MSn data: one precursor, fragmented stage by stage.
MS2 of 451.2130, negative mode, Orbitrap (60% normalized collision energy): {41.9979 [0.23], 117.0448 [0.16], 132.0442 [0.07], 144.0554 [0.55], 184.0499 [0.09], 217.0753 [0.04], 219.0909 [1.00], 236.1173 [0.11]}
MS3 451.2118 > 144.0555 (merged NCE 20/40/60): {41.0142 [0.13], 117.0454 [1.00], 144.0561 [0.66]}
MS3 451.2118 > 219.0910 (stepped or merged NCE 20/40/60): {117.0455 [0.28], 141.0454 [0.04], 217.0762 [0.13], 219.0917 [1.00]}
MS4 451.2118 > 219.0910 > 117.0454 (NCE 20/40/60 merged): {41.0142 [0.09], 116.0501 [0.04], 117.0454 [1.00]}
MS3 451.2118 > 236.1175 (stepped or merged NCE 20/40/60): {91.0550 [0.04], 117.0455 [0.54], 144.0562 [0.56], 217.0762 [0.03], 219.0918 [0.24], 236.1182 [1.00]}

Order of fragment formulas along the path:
C28H27N4O2- -(C13H16N2O2)-> C15H11N2- -(C8H6)-> C7H5N2-
C28H27N4O2- -(C13H13NO2)-> C15H14N3-
Question: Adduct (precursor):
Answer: [M-H]-
Question: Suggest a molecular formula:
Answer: C28H28N4O2
Question: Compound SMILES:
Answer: C(Cc1ccccc1)(NC(=O)C(C(C)C)N1Cc2ccccc2C1=O)c1nc2ccccc2[nH]1
